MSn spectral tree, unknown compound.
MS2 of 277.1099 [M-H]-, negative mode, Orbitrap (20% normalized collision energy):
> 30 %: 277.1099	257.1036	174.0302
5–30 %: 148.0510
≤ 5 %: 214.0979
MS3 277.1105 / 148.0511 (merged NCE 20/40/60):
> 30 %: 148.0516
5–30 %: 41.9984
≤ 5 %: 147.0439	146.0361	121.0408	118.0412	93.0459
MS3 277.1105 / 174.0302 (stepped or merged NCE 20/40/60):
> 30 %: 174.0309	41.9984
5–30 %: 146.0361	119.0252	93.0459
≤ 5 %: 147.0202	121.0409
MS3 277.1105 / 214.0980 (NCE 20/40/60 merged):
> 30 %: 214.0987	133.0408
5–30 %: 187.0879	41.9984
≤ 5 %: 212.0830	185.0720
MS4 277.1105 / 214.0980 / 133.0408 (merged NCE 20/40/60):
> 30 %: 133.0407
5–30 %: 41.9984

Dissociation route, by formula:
C13H14FN4O2-, minus C6H8FNO gives C7H6N3O-
C13H14FN4O2-, minus C5H10FN gives C8H4N3O2-
C13H14FN4O2-, minus CH2FNO gives C12H12N3O-, minus C5H7N gives C7H5N2O-
Neutral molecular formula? C13H15FN4O2. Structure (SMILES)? O=C1NCc2cc(NC(=O)N3CCCC(F)C3)cnc21.
